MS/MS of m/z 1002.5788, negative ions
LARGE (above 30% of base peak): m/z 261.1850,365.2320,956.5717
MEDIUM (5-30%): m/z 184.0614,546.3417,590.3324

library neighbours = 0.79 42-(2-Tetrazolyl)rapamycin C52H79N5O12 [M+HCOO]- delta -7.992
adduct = [M+HCOO]-
formula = C53H83NO14
precursor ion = C54H84NO16-
fragments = 956.5717 C53H82NO14-
neutral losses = CH2O2 (formic acid from the adduct) to 956.5717
smiles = COC1CC2CCC(C)C(O)(O2)C(=O)C(=O)N2CCCCC2C(=O)OC(C(C)CC2CCC(OCCO)C(OC)C2)CC(=O)C(C)C=C(C)C(O)C(OC)C(=O)C(C)CC(C)C=CC=CC=C1C
name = 001, RAD
instrument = Orbitrap ID-X
collision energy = NCE 15%
